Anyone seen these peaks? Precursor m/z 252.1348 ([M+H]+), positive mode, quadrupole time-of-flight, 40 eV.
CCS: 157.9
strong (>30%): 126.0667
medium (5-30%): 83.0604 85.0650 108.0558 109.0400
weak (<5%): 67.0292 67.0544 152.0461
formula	C12H17N3O3
groups	amide, pyrimidine
smiles	Cc1cc(NC(=O)CC2CCCCO2)nc(=O)[nH]1
